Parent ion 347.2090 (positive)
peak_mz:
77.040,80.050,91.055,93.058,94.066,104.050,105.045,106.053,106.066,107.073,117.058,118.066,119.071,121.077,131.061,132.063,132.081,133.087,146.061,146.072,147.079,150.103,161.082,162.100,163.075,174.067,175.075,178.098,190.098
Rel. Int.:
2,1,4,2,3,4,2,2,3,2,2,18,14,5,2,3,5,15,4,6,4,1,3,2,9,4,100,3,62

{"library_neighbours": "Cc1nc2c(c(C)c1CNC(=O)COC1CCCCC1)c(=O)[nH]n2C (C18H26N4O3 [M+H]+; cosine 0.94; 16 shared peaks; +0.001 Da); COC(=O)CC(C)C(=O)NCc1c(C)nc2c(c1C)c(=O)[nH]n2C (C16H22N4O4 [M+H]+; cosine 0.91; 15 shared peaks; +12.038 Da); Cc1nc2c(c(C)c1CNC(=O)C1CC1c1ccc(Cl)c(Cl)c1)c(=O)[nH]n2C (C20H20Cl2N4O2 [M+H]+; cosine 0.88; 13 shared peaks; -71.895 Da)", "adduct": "[M+H]+", "formula": "C18H26N4O3", "smiles": "CCC1CC(C(=O)NCc2c(C)nc3c(c2C)c(=O)[nH]n3C)CCO1", "instrument": "Bruker timsTOF Pro 2", "collision_energy": "60 eV", "ccs": "185.7"}
